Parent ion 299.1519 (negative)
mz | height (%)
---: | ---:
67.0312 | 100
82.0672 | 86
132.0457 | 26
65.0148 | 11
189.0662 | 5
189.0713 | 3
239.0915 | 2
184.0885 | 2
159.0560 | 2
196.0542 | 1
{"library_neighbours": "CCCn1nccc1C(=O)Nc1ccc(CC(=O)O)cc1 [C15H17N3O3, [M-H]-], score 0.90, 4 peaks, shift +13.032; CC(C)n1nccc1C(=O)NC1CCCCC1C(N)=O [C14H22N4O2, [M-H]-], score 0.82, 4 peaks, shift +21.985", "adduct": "[M-H]-", "neutral_mass": "300.1586", "candidate_formulas": "C9H20N10S (-0.5 ppm), C16H20N4O2 (+1.8 ppm), C10H25ClN4O4 (+9.1 ppm), C14H19F3N4 (+10.0 ppm); 26 CHNOPSFCl formulas within 10 ppm", "formula": "C16H20N4O2", "smiles": "CCCn1nccc1C(=O)Nc1ccc(C)cc1C(=O)NC", "instrument": "Bruker timsTOF Pro 2", "collision_energy": "60 eV", "ccs": "175.1"}
